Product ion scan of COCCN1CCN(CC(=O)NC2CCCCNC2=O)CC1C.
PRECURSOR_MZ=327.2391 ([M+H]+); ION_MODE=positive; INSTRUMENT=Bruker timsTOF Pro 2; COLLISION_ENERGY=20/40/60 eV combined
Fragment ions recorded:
# minor, up to 5%
82.065 [C5H8N+],96.081 [C6H10N+],97.077 [C5H9N2+],102.092 [C5H12NO+]
# intermediate, 5 to 30%
70.065 [C4H8N+],84.081 [C5H10N+],128.107 [C7H14NO+],156.127 [C8H16N2O+]
# dominant, over 30%
111.092 [C6H11N2+],112.100 [C6H12N2+],171.150 [C9H19N2O+],327.240 [C16H31N4O3+]
